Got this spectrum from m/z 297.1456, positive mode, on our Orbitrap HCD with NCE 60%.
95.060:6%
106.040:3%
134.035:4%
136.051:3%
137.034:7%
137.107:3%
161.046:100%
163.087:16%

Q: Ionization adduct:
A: [M+H]+
Q: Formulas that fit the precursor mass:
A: C15H16N6O (-0.8 ppm), C14H20N2O5 (+3.7 ppm), C12H22F2N2O2S (+4.5 ppm); 16 CHNOPSFCl formulas within 5 ppm
Q: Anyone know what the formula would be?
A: C15H16N6O
Q: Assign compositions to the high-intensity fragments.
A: 163.087 C9H11N2O+, 161.046 C7H5N4O+, 95.060 C5H7N2+
Q: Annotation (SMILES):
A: Cn1nc2c(c1C(=O)Nc1ccc3ncnn3c1)CCCC2
